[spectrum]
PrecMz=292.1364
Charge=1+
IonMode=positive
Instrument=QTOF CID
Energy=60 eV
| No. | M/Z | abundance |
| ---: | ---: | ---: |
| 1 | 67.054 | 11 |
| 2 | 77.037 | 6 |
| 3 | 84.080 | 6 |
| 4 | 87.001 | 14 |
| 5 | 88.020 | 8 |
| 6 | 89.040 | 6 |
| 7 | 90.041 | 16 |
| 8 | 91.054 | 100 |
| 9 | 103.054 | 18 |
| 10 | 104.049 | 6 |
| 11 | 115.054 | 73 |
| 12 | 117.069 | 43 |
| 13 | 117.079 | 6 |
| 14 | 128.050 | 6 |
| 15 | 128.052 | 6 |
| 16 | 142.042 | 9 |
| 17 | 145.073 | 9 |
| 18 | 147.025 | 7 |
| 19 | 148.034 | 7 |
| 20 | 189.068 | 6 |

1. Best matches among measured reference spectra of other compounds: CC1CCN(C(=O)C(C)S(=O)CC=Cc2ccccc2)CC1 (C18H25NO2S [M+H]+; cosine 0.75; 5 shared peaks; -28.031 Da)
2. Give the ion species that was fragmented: [M+H]+
3. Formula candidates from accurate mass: C16H21NO2S (-0.6 ppm), C13H19F2NO4 (+3.1 ppm), C13H22FNO3S (-4.5 ppm), C9H18FN7OS (+4.7 ppm), C12H21NO7 (-9.2 ppm); 20 CHNOPSFCl formulas within 10 ppm
4. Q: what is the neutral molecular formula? C16H21NO2S
5. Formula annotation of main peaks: 117.069 C9H9+, 115.054 C9H7+, 91.054 C7H7+
6. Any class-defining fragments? 91.054 = benzyl/tropylium; 77.037 = phenyl
7. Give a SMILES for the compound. O=C(CS(=O)CC=Cc1ccccc1)NC1CCCC1
8. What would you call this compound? N-cyclopentyl-2-(3-phenylprop-2-ene-1-sulfinyl)acetamide
